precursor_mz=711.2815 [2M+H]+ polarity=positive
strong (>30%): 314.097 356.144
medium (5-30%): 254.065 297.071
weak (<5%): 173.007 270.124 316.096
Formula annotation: C16H22FN3O3S
Structure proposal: C1(=O)NC2CN(S(=O)(=O)c3ccc(C)c(F)c3)CCC2N1C(C)C
Which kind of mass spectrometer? Bruker timsTOF Pro 2
Collision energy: 60 eV
CCS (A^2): 260.9
